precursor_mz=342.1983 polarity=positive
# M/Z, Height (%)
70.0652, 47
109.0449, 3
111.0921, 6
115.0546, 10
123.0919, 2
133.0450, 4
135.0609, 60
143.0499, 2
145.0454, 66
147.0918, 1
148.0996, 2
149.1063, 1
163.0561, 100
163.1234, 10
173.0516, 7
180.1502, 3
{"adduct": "[M+H]+", "formula": "C20H24FN3O", "fragments": "163.0561 C10H8FO+; 145.0454 C10H6F+; 135.0609 C9H8F+", "diagnostic_ions": "109.0449 = fluorobenzyl, 70.0652 = pyrrolinium (proline/pyrrolidine immonium)", "smiles": "Cc1nn(C)c(C)c1C1CCCN1C(=O)C1CC1c1ccc(F)cc1", "instrument": "Bruker timsTOF Pro 2", "collision_energy": "40 eV", "ccs": "189.4"}
